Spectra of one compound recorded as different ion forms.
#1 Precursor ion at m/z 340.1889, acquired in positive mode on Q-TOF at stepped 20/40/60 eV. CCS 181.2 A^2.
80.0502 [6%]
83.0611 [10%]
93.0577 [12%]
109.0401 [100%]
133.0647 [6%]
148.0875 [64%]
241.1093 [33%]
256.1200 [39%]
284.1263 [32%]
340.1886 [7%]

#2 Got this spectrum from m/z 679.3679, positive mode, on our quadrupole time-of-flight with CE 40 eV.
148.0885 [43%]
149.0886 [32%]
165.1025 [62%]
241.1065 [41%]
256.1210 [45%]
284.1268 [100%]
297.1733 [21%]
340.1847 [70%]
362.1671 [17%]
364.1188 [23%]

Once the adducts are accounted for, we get 339.1816 from 340.1889 as [M+H]+, 339.1803 from 679.3679 as [2M+H]+.
- Provide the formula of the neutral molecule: C17H21N7O
- Annotate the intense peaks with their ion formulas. from the [2M+H]+ precursor, 340.1847 C17H22N7O+, 284.1268 C13H14N7O+, 165.1025 C9H13N2O+, 148.0885 C8H10N3+
- Molecular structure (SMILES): Cc1nn(C(C)(C)C)cc1C(=O)Nc1cccc(-n2nnnc2C)c1
- Which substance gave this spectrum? 1-tert-butyl-3-methyl-N-[3-(5-methyl-1H-1,2,3,4-tetrazol-1-yl)phenyl]-1H-pyrazole-4-carboxamide
